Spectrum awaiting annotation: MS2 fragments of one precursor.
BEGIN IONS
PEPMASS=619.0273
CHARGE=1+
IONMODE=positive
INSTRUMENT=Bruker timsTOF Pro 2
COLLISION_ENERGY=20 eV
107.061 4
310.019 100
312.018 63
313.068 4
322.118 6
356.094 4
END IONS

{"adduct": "[2M+H]+", "formula": "C12H12BrN3O2", "smiles": "Cc1cc(Br)oc1C(=O)NCCc1ccnnc1"}
